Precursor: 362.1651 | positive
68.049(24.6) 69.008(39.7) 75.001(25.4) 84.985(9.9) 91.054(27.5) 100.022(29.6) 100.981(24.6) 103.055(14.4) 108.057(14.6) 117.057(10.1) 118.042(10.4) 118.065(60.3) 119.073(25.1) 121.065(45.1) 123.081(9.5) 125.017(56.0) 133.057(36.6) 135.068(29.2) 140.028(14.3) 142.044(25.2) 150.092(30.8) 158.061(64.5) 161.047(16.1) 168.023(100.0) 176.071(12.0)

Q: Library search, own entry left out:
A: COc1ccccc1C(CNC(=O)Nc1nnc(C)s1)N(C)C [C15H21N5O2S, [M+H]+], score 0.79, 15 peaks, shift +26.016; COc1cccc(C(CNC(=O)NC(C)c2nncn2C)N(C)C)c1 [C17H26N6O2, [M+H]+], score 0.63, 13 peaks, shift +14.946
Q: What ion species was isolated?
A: [M+H]+
Q: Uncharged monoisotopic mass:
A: 361.1572
Q: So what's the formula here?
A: C17H23N5O2S
Q: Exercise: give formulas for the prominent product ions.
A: 168.023 C6H6N3OS+, 158.061 C10H8NO+, 118.065 C8H8N+
Q: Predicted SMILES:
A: COc1ccc(C(CNC(=O)Nc2nnc(C3CC3)s2)N(C)C)cc1
Q: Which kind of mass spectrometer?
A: Bruker timsTOF Pro 2
Q: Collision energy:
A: 60 eV
Q: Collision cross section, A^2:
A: 191.6
